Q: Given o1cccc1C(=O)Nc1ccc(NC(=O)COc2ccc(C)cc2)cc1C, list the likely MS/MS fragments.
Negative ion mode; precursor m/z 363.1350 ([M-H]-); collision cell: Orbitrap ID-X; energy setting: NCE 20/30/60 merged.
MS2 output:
mass_to_charge = [44.998,107.050,216.066,237.103,255.077,295.108,305.129,363.134]
rel_int = [0.14,0.82,0.14,0.13,0.10,0.19,0.38,1.00]
